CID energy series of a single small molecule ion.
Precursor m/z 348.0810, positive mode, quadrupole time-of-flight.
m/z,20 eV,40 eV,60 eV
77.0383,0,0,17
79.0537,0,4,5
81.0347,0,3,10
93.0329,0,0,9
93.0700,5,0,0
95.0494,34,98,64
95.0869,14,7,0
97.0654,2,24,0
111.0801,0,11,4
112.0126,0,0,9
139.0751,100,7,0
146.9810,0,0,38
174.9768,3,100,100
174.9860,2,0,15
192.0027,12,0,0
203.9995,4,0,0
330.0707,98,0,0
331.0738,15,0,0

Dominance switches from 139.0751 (C8H11O2+) to 174.9768 (C7H2ClF2O+) across the collision energy range.
{"adduct": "[M+H]+", "fragments": "330.0707 C15H15ClF2NO3+; 192.0027 C7H5ClF2NO+; 174.9768 C7H2ClF2O+; 146.9810 C6H2ClF2+; 139.0751 C8H11O2+; 111.0801 C7H11O+; 97.0654 C6H9O+; 95.0869 C7H11+", "formula": "C15H16ClF2NO4", "smiles": "O=C(NCC(C(=O)O)C1CCOCC1)c1cc(F)c(F)cc1Cl"}
